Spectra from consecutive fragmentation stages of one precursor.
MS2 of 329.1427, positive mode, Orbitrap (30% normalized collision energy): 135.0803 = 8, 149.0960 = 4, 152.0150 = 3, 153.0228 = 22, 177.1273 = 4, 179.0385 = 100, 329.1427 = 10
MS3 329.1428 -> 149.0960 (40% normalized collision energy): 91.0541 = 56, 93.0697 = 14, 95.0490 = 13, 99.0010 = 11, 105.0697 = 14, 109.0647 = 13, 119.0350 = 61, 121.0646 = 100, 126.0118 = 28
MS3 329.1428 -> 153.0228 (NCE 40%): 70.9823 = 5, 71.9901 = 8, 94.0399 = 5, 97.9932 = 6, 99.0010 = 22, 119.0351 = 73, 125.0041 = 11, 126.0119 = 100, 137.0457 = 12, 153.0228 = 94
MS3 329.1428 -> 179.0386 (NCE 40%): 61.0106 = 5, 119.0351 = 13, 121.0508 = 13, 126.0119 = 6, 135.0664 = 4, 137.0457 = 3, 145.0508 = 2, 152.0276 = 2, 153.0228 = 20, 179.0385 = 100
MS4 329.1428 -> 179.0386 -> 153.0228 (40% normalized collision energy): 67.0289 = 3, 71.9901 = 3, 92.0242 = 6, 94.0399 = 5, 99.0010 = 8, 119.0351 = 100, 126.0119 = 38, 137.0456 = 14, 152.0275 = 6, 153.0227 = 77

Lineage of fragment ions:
C17H21N4OS+ -(C7H8N4S)-> C10H13O+
C17H21N4OS+ -(C12H16O)-> C5H5N4S+
C17H21N4OS+ -(C10H14O)-> C7H7N4S+ -(C2H2)-> C5H5N4S+
Adduct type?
[M+H]+
Neutral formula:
C17H20N4OS
Proposed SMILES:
c12[nH]cnc1ncnc2SCCOc1cc(C)ccc1C(C)C
